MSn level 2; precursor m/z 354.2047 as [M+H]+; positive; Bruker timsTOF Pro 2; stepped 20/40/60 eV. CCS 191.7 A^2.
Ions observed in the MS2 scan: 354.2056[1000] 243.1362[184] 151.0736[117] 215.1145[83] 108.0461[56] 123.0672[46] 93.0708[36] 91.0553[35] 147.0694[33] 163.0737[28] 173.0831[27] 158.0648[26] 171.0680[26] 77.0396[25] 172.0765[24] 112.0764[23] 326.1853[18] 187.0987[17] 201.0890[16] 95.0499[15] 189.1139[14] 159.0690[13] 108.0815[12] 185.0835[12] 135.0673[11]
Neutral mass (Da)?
353.1964
Formula, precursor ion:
C18H24N7O+
Major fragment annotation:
243.1362 C12H15N6+; 151.0736 C5H7N6+; 108.0461 C6H6NO+; 93.0708 C7H9+; 91.0553 C7H7+
Ion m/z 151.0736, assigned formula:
C5H7N6+
Neutral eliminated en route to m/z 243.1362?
C6H9NO
What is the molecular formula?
C18H23N7O
Unsaturation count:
11
Identify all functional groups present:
amide; aniline nitrogen; piperidine; pyrrolidine; pyrimidine
What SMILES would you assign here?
Cn1nnc2c(N3C4CCC3CC(NC(=O)C3CC35CC5)C4)ncnc21
